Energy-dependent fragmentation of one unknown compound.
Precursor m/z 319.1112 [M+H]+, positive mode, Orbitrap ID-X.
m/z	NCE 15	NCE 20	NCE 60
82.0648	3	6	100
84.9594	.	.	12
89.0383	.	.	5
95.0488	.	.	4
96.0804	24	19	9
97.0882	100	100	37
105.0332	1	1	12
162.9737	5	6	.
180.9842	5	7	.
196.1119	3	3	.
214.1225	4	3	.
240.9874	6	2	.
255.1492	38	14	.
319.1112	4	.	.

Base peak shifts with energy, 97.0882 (C6H11N+) first, then 82.0648 (C5H8N+) at the top of the ramp.
1. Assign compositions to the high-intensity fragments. 97.0882 C6H11N+, 96.0804 C6H10N+, 82.0648 C5H8N+
2. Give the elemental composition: C16H18N2O3S
3. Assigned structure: Cc1nc(S(=O)(=O)N2CCCC3CC32)c(-c2ccccc2)o1
